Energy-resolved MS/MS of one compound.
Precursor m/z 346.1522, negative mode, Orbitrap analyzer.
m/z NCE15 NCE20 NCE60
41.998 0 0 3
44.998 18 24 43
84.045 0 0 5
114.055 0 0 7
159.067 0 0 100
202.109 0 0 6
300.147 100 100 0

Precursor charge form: [M+HCOO]-. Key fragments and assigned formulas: 300.147 C15H18N5O2-. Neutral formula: C15H19N5O2. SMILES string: O=C(NCCNc1cc(-n2cccc2)ncn1)C1CCCO1.
